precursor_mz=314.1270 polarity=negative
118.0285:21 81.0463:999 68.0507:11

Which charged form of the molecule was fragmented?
[M-H]-
Monoisotopic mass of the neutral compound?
315.1331
Formula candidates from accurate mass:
C8H23ClN7O2P (+1.1 ppm), C15H17N5O3 (+3.6 ppm), C13H14FN9 (-4.3 ppm), C15H25NO2S2 (+5.1 ppm); 36 CHNOPSFCl formulas within 10 ppm
State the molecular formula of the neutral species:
C15H17N5O3
Interpreted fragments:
81.0463 C4H5N2-
IHD?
10
Q: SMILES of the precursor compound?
CCn1nc(C)cc1C(=O)Nc1cccc(C(=O)NC(N)=O)c1
What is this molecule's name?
N-{3-[(carbamoylamino)carbonyl]phenyl}-1-ethyl-3-methyl-1H-pyrazole-5-carboxamide
Instrument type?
Bruker timsTOF Pro 2
CE:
60 eV
Collision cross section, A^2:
179.2
